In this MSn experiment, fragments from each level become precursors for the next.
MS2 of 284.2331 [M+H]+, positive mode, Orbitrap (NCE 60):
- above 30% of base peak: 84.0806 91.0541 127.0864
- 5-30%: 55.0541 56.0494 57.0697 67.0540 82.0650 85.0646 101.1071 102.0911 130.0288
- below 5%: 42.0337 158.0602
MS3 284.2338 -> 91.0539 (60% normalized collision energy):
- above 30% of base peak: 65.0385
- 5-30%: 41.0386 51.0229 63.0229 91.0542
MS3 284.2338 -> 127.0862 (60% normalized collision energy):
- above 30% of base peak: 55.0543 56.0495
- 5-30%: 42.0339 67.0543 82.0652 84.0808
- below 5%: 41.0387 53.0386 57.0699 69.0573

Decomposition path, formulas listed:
C15H30N3O2+ -(C9H19NO)-> C6H11N2O+
Which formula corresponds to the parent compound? C15H29N3O2
Assigned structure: CC(C)(C)N1CCC(NC(=O)NCC2CCCO2)CC1
